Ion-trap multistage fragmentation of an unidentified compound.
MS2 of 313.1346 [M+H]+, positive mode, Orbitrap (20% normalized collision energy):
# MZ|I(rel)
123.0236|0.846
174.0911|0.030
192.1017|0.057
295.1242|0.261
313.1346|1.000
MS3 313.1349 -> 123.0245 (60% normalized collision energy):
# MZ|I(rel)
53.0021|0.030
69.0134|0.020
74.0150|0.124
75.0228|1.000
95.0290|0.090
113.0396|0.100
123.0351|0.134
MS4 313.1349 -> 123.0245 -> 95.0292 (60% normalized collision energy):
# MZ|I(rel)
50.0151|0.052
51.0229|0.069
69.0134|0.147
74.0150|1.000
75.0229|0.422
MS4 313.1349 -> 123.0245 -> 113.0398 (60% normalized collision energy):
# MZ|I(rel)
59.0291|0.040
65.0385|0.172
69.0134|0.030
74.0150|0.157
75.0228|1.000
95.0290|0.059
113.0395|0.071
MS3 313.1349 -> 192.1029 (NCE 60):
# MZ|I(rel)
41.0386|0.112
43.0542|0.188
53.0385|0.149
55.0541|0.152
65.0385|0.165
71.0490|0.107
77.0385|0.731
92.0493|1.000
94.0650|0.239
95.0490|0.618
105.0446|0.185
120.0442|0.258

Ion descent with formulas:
C18H18FN2O2+ -(C11H14N2O)-> C7H4FO+ -(CO)-> C6H4F+
{"formula": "C18H17FN2O2", "smiles": "O=C(NCC1CC(=O)N(c2ccccc2)C1)c1ccccc1F"}
